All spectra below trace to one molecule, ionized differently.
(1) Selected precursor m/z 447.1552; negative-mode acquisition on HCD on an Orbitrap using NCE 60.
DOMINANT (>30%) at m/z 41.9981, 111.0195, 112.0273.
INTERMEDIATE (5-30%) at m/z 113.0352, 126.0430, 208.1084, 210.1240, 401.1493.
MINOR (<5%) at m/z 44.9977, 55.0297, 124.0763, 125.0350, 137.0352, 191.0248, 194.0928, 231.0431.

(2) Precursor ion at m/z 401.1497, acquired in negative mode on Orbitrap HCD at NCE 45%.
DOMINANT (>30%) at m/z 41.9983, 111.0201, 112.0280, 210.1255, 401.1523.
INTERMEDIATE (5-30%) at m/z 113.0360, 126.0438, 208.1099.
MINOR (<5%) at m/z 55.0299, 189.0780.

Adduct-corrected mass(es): 402.1570 from 447.1552 as [M+HCOO]-, 402.1570 from 401.1497 as [M-H]-.
1. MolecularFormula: C19H23ClN6O2
2. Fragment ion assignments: from the [M-H]- precursor, 210.1255 C10H16N3O2-; 208.1099 C10H14N3O2-; 113.0360 C4H5N2O2-; 111.0201 C4H3N2O2-; 41.9983 CNO-
3. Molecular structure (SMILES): C1(C2(C)NC(=O)NC2=O)CCN(Cc2nnc(-c3ccc(Cl)cc3)n2C)CC1
